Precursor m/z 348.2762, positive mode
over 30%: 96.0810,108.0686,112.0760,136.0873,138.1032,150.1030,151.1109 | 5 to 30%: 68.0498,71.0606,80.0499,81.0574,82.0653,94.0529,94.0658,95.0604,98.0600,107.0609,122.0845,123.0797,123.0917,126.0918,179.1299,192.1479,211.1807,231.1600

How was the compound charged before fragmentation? [M+H]+. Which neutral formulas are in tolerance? C19H33N5O (+1.2 ppm), C16H34FN5O2 (-2.1 ppm), C16H37N5OS (-8.5 ppm); 8 CHNOPSFCl formulas within 10 ppm. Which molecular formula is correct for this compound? C19H33N5O. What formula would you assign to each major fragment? 151.1109 C10H15O+; 138.1032 C7H12N3+; 96.0810 C6H10N+. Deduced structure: Cc1cc(CN2CCC(C(=O)NC(C)C(C)C)CC2)nc(N(C)C)n1. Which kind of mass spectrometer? Bruker timsTOF Pro 2. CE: 60 eV. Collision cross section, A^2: 192.2.
